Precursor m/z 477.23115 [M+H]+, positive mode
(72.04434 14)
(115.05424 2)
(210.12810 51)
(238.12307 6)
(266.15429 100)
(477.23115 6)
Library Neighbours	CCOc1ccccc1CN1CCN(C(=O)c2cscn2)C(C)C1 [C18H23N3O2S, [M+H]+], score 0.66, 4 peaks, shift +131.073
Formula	C29H33ClN2O2
Fragments	266.15429 C18H20NO+, 210.12810 C15H16N+, 72.04434 C3H6NO+
Class	Diphenylmethanes
Smiles	CN(C)C(=O)C(CCN1CCC(O)(c2ccc(Cl)cc2)CC1)(c1ccccc1)c1ccccc1
Name	loperamide
Instrument	Orbitrap ID-X
Collision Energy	stepped or merged NCE 20/30/60
